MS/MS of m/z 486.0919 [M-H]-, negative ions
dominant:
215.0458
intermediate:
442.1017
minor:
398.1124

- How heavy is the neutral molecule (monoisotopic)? 487.0991
- Possible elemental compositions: C23H16F3N3O6 (+0.1 ppm), C17H18FN5O11 (+1.0 ppm), C13H22F4N3O10P (+2.6 ppm), C27H22NO4PS (-3.2 ppm); 208 CHNOPSFCl formulas within 5 ppm
- So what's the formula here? C23H16F3N3O6
- Molecular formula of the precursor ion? C23H15F3N3O6-
- Which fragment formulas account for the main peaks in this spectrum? 442.1017 C22H15F3N3O4-
- What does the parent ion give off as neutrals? CO2 (carbon dioxide) to 442.1017
- Which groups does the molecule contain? carboxylic acid, benzene ring, pyrimidine, trifluoromethyl
- Propose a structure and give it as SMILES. O=c1c(C(=O)O)cn(-c2ccc3c(c2)oc(=O)n3C)c(=O)n1C1CCc2c1cccc2C(F)(F)F
- Any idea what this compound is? Fulacimstat
- Instrument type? Orbitrap ID-X
- Collision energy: NCE 15
